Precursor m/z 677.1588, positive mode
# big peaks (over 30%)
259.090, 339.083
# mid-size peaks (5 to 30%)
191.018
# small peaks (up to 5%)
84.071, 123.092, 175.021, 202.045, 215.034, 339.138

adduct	[2M+H]+
formula	C15H18N2O3S2
fragments	339.083 C15H19N2O3S2+; 259.090 C14H15N2OS+; 175.021 C10H7OS+
groups	amide; sulfone; primary amine; benzene ring; pyrrolidine; thiophene
smiles	CS(=O)(=O)Cc1c(C(=O)N2CCC(N)C2)sc2ccccc12
instrument	Bruker timsTOF Pro 2
collision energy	20/40/60 eV combined
ccs	247.6
